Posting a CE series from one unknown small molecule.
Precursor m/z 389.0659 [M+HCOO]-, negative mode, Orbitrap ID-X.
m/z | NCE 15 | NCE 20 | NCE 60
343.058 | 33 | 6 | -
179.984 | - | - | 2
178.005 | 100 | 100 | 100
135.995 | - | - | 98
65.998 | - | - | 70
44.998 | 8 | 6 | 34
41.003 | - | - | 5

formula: C16H13ClN4O3
smiles: Cn1nc(C(=O)NCc2cc(-c3ccc(Cl)cc3)on2)ccc1=O
